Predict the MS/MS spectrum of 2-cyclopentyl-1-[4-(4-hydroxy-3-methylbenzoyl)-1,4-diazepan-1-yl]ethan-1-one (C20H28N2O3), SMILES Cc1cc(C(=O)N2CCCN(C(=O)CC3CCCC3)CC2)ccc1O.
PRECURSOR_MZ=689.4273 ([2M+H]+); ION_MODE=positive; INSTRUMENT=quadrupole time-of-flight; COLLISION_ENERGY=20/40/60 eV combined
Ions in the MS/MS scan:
- above 30% of base peak: 135.045 [C8H7O2+] 211.181 [C12H23N2O+] 345.218 [C20H29N2O3+]
- 5-30%: 235.144 [C13H19N2O2+]
- below 5%: 101.108 [C5H13N2+]
Ion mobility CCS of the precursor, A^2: 261.0
